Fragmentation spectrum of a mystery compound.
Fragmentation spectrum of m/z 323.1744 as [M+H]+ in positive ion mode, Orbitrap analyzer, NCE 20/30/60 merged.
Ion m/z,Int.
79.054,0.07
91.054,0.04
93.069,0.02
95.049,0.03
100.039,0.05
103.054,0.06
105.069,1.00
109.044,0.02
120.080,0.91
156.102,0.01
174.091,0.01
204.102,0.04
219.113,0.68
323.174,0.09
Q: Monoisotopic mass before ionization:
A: 322.1681
Q: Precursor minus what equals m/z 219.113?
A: C8H8
Q: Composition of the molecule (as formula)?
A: C20H22N2O2
Q: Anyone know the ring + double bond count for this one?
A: 11
Q: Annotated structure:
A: Cc1ccc(N2CC(C(=O)NC(C)c3ccccc3)CC2=O)cc1
